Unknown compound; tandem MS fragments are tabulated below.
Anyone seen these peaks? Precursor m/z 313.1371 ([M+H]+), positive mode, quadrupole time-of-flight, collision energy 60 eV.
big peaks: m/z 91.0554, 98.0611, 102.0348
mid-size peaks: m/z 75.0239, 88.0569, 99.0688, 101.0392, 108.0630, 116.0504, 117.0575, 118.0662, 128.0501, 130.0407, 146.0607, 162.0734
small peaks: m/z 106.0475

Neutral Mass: 312.1285
Formula: C15H18F2N2O3
Groups: amide, methoxy, nitrile, benzene ring
Smiles: COCCN(CC(F)F)C(=O)C(C)Oc1cccc(C#N)c1
